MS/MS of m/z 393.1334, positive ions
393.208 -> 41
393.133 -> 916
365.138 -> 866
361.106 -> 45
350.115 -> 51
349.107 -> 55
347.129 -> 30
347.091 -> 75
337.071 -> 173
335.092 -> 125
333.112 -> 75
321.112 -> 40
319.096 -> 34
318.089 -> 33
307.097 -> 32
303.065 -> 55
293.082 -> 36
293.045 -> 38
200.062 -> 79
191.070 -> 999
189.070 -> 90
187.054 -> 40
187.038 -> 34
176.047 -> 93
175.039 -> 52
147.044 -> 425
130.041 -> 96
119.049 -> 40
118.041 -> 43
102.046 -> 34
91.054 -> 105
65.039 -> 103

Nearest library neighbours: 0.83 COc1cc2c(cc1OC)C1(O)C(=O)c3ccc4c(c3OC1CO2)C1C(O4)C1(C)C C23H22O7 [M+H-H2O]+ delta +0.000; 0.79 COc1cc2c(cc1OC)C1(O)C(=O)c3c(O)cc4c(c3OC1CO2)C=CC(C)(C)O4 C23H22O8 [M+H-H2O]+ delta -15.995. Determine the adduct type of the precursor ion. [M+H-H2O]+. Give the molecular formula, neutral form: C23H22O7. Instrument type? Orbitrap ID-X, MSn scans merged into one pseudo-MS2. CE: merged NCE 20/40/45/60.
